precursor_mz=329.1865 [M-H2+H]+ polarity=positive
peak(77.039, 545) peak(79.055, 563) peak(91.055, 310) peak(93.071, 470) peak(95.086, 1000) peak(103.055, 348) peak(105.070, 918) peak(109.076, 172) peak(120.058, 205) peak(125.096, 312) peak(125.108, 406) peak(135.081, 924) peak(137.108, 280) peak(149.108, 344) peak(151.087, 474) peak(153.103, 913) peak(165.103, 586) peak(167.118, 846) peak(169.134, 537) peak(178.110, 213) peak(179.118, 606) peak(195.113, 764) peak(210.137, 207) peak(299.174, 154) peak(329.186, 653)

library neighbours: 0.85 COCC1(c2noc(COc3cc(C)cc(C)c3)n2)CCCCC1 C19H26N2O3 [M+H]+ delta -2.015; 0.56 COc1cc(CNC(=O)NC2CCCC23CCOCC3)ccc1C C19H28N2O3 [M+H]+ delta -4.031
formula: C19H26N2O3
diagnostic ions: 77.039 = phenyl
smiles: CCc1ccccc1OCc1nc(C2(COC)CCCCC2)no1
instrument: Bruker timsTOF Pro 2
collision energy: 20/40/60 eV combined
ccs: 179.7
